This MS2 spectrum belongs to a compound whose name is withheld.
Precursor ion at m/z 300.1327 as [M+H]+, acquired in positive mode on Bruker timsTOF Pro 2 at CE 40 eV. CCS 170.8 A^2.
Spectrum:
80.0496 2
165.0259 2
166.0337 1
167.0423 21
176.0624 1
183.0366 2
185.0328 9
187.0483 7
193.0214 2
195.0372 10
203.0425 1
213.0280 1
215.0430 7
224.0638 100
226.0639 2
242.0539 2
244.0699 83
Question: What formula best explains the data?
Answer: C14H16F3N3O
Question: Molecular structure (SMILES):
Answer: CN(C(=O)c1ccc2nc(C(F)(F)F)cn2c1)C(C)(C)C
